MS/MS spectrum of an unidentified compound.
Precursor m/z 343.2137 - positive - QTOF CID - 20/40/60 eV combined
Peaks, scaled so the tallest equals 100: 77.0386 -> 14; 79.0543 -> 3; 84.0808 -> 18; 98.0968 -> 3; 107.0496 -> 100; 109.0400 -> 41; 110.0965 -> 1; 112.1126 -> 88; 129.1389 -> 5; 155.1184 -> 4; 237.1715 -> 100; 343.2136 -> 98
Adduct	[M+H]+
Neutral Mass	342.2056
Precursor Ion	C19H27N4O2+
Fragments	237.1715 C12H21N4O+; 112.1126 C7H14N+; 107.0496 C7H7O+
Diagnostic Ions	107.0496 = hydroxybenzyl, 77.0386 = phenyl
Formula	C19H26N4O2
Rdbe	9
Groups	amide, phenol, tertiary amine, benzene ring, pyrrolidine, pyrazole
Smiles	CCN1CCCC1CN(Cc1ccc(O)cc1)C(=O)c1cn[nH]c1C
